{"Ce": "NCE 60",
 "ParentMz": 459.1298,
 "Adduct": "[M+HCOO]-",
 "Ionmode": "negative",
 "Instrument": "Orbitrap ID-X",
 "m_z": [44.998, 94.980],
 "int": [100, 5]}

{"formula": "C22H22O8", "np_class": "Shikimates and Phenylpropanoids; Lignans; Arylnaphthalene and aryltetralin lignans", "smiles": "COc1cc(C2c3cc4c(cc3C(O)C3COC(=O)C23)OCO4)cc(OC)c1OC"}
